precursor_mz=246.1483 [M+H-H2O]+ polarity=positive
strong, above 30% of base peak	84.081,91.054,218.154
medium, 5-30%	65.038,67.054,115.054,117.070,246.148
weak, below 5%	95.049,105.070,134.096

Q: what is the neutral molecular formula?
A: C15H21NO3
Q: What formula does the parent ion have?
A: C15H20NO2+
Q: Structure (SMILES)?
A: O=C(O)C1(NC(CO)Cc2ccccc2)CCCC1
Q: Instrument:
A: Orbitrap ID-X, MSn scans merged into one pseudo-MS2
Q: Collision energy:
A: NCE 20/30/40/60 merged
